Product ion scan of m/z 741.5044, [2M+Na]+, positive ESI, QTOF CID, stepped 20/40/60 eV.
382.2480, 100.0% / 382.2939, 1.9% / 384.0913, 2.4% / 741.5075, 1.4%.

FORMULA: C21H33N3O2
